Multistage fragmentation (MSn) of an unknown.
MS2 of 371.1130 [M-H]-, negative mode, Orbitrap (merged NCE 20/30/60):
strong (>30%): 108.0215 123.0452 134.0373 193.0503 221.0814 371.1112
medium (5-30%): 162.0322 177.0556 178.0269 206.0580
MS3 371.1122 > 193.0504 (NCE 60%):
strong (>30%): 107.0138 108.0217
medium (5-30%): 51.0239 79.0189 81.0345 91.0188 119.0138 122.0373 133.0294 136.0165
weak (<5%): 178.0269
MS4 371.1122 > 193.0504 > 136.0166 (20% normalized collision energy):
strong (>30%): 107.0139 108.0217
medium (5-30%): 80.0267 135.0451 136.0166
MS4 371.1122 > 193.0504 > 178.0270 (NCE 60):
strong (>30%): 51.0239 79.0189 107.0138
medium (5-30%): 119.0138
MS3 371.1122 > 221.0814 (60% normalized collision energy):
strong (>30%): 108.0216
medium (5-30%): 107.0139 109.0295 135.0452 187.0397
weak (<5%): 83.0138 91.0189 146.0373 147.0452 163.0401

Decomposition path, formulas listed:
C20H19O7- -(C10H10O3)-> C10H9O4- -(C3H5O)-> C7H4O3-
C20H19O7- -(C10H10O3)-> C10H9O4- -(CH3)-> C9H6O4-
C20H19O7- -(C8H6O3)-> C12H13O4-
{"formula": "C20H20O7", "smiles": "COc1cc(C(=O)C2(C)OC2(C)C(=O)c2ccc(O)c(OC)c2)ccc1O", "name": "[3-(4-hydroxy-3-methoxybenzoyl)-2,3-dimethyloxiran-2-yl]-(4-hydroxy-3-methoxyphenyl)methanone"}
